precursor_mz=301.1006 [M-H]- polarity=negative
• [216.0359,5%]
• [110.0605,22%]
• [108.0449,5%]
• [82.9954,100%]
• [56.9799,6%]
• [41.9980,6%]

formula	C16H18N2O2S
diagnostic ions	41.9980 = cyanate
rdbe	9
smiles	O=C(NC(c1cccnc1)C1CCOCC1)c1ccsc1
instrument	Orbitrap ID-X
collision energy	NCE 60%
